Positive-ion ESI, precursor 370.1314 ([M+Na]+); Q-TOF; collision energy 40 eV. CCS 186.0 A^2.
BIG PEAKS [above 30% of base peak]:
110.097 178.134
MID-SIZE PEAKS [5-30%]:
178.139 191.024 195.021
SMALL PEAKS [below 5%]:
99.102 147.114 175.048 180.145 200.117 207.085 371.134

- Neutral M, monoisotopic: 347.1416
- Candidate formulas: C16H21N5O2S (+1.7 ppm), C14H26N3O3PS (-3.1 ppm), C21H18FN3O (-3.5 ppm), C15H25NO6S (+5.5 ppm), C16H18FN5O3 (+8.1 ppm); 64 CHNOPSFCl formulas within 10 ppm
- Write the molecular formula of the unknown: C16H21N5O2S
- Output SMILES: c1(NC(=O)C(C)N2CCCC2Cn2cccn2)sccc1C(N)=O
